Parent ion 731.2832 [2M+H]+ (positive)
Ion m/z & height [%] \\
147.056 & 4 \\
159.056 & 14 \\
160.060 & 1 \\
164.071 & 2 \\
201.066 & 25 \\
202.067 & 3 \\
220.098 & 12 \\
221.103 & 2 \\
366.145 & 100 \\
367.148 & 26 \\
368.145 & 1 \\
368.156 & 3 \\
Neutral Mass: 365.1376
Formula: C20H19N3O4
Fragments: 366.145 C20H20N3O4+; 220.098 C12H14NO3+; 201.066 C11H9N2O2+; 159.056 C9H7N2O+; 147.056 C8H7N2O+
Groups: amide; benzene ring
Smiles: O=C(CCn1ncc(=O)c2ccccc21)Nc1ccc2c(c1)OCCCO2
Instrument: Bruker timsTOF Pro 2
Collision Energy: stepped 20/40/60 eV
Ccs: 249.5
